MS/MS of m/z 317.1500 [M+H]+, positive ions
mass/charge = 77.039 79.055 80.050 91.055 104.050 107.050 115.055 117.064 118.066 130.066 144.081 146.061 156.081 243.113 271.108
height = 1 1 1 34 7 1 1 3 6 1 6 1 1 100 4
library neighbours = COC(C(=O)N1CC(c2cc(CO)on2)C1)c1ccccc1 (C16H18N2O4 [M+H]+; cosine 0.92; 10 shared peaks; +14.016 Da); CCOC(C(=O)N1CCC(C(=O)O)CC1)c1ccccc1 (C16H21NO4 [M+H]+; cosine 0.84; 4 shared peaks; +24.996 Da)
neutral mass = 316.1423
formula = C17H20N2O4
precursor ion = C17H21N2O4+
fragments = 243.113 C14H15N2O2+; 104.050 C7H6N+; 91.055 C7H7+
groups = amide, alcohol, benzene ring
name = 2-ethoxy-1-{3-[5-(hydroxymethyl)-1,2-oxazol-3-yl]azetidin-1-yl}-2-phenylethan-1-one
smiles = c1ccc(C(OCC)C(=O)N2CC(c3cc(CO)on3)C2)cc1
instrument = Bruker timsTOF Pro 2
collision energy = stepped 20/40/60 eV
ccs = 258.5
